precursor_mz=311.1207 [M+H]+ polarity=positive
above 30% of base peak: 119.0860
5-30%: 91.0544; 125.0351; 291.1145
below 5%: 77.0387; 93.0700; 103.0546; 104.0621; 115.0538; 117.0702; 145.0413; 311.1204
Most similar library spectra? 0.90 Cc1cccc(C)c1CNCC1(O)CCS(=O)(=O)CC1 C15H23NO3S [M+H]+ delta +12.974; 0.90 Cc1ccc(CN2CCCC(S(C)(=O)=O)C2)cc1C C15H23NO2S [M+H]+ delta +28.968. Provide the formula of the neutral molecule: C15H16F2N2O3. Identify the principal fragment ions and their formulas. 291.1145 C15H16FN2O3+; 119.0860 C9H11+; 91.0544 C7H7+. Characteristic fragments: 91.0544 = benzyl/tropylium; 77.0387 = phenyl. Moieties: amide; benzene ring. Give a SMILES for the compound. Cc1ccc(C)c(CC(=O)Nc2c(OC(F)F)noc2C)c1. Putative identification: N-[3-(difluoromethoxy)-5-methyl-1,2-oxazol-4-yl]-2-(2,5-dimethylphenyl)acetamide. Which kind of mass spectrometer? Bruker timsTOF Pro 2. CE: 20/40/60 eV combined. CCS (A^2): 166.5.
